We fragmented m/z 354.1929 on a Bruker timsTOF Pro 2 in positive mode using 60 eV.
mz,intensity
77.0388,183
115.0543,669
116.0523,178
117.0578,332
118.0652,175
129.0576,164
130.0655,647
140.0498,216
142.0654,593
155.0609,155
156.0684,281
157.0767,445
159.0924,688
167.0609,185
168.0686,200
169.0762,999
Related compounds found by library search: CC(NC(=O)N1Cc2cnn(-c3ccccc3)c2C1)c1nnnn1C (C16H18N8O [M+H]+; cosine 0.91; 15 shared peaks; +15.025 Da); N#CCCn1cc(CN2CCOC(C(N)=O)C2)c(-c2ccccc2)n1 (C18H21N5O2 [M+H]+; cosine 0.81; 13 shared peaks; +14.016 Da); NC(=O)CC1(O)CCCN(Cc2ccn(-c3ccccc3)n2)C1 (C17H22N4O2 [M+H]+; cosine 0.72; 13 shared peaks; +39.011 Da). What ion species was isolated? [M+H]+. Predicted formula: C19H23N5O2. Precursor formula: C19H24N5O2+. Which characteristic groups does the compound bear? lactam, urea, benzene ring, pyrazole. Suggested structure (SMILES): c1ccc(-n2ncc3c2CN(C(=O)NCC2CCN(C)C(=O)C2)C3)cc1.
